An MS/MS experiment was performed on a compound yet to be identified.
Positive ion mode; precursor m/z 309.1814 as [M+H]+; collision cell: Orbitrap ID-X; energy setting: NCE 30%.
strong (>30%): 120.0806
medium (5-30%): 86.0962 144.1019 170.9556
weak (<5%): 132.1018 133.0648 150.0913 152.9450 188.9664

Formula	C16H24N2O4
Smiles	CC(C)CC(NC(=O)C(O)C(N)Cc1ccccc1)C(=O)O
Name	Bestatin
